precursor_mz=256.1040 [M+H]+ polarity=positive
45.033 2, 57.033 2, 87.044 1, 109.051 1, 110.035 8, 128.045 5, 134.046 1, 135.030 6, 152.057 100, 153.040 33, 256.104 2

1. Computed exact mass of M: 255.0968
2. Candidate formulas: C9H13N5O4 (-0.1 ppm), C7H15F2N5OS (+0.7 ppm), C9H21NO3S2 (+1.7 ppm), C9H19ClFN3S (-2.0 ppm); 5 CHNOPSFCl formulas within 5 ppm
3. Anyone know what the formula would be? C9H13N5O4
4. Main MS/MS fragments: 152.057 C5H6N5O+, 135.030 C5H3N4O+
5. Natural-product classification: Alkaloids > Pseudoalkaloids
6. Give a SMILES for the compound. c1(=O)nc(N)[nH]c2c1ncn2COC(CO)CO
7. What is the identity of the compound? Ganciclovir
8. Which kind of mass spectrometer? Orbitrap ID-X
9. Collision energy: NCE 15/20/60 merged
